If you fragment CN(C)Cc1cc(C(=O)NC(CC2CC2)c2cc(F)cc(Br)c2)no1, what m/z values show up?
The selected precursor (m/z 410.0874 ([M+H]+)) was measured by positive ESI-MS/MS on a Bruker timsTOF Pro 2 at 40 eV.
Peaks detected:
mass_to_charge = [87.069, 108.038, 127.087, 146.054, 147.061, 161.077, 162.085, 186.956];
ab = [8, 2, 31, 2, 13, 2, 7, 100];
assignment = ["", "", "C6H11N2O+", "", "", "C11H10F+", "C11H11F+", "C7H5BrF+"]
CCS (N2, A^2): 207.8
